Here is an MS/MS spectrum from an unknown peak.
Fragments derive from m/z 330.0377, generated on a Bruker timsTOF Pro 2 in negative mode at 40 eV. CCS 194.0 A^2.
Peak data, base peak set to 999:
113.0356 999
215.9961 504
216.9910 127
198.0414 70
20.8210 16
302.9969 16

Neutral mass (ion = [M-H]-): 330.0377 + 1.0073 = 331.0450 Da.
Mass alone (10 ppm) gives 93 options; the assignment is C15H13N3O2S2, error +0.2 ppm, RDBE 11.
Reading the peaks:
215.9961 C11H6NS2-, loss of C4H6N2O2
113.0356 C4H5N2O2-, loss of C11H7NS2
Spectrum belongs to 2-{[5-(1,3-benzothiazol-2-yl)thiophen-2-yl]formamido}-N-methylacetamide (C15H13N3O2S2); structure given as c1cccc2nc(-c3ccc(C(=O)NCC(=O)NC)s3)sc12.
